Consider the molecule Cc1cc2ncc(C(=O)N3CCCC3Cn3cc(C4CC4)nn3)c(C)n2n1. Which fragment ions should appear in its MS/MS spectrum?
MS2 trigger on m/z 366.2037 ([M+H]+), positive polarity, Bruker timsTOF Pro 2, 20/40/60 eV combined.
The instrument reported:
**small, ≤ 5 %** 105.0450 [C6H5N2+], 108.0558 [C5H6N3+], 133.0399, 147.0554
**medium, 5–30 %** 146.0717 [C8H8N3+]
**large, > 30 %** 174.0665 [C9H8N3O+], 257.1398 [C14H17N4O+]
CCS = 192.4
